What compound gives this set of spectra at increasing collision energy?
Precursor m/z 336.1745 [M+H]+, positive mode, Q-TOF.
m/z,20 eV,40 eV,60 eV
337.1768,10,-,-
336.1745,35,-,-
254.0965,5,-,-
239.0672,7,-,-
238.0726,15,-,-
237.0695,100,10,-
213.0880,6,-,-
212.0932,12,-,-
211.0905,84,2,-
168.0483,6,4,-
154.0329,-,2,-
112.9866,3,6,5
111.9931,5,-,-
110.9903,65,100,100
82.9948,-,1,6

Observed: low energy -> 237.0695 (C11H13N2O2S+) base peak; high energy -> 110.9903 (C5H3OS+) base peak.
- What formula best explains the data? C17H25N3O2S
- What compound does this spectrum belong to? N-(2-propylcyclopropyl)-4-(thiophene-2-carbonyl)-1,4-diazepane-1-carboxamide
- SMILES: CCCC1CC1NC(=O)N1CCCN(C(=O)c2cccs2)CC1
